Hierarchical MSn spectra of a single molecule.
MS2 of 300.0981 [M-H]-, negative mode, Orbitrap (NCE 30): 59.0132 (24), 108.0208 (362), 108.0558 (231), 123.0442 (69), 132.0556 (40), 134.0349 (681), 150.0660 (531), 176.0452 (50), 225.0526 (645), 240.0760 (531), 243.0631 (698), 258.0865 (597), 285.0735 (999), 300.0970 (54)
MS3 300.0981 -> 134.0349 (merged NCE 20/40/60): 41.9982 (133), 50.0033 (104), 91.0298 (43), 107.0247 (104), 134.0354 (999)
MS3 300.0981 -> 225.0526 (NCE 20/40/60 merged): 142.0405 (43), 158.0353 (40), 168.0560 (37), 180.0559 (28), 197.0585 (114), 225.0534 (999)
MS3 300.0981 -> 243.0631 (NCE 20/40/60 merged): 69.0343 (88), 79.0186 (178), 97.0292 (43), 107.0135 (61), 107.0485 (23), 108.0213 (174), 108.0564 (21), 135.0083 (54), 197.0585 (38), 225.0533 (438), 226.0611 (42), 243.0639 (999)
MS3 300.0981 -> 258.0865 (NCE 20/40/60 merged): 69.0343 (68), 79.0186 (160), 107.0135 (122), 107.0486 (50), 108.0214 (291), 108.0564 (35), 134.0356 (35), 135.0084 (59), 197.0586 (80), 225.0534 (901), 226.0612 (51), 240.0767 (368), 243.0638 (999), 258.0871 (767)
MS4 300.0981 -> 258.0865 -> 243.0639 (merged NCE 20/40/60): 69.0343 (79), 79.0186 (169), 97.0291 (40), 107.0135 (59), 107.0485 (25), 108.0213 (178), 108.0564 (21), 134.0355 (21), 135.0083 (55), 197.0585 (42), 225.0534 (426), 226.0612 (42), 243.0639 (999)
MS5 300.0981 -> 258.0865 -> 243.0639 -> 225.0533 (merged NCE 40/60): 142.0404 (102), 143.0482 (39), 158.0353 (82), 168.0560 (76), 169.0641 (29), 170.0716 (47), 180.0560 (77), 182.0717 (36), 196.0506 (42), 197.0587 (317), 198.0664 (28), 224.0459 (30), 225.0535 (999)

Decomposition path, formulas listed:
C15H14N3O4- -(C3H7O2)-> C12H7N3O2-
C15H14N3O4- -(C3H5O)-> C12H9N3O3-
C15H14N3O4- -(C2H2O)-> C13H12N3O3- -(CH3)-> C12H9N3O3- -(H2O)-> C12H7N3O2-
Question: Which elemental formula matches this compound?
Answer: C15H15N3O4
Question: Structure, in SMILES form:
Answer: COc1ccc(Oc2ncccc2NC(C)=O)c(C(N)=O)c1
